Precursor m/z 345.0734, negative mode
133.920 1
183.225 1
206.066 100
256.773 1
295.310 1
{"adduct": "[M-H]-", "formula": "C17H18N2O2S2", "fragments": "206.066 C11H12NOS-", "smiles": "Cc1cccc(NC(=O)C2CSCN2C(=O)c2cccs2)c1C", "instrument": "Bruker timsTOF Pro 2", "collision_energy": "20 eV", "ccs": "189.4"}
